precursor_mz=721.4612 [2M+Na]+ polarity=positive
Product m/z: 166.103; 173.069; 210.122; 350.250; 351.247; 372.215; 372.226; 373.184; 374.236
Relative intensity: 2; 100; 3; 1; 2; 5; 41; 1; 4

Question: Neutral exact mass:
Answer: 349.2365
Question: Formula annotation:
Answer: C19H31N3O3
Question: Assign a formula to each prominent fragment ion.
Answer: 372.226 C19H31N3NaO3+, 173.069 C8H10N2NaO+
Question: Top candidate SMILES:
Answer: CN(C)C(=O)c1ccc(CNC(C2CCOCC2)C2(CO)CCC2)[nH]1
Question: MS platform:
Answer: Bruker timsTOF Pro 2
Question: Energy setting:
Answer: 20/40/60 eV combined
Question: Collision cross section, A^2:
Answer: 271.0
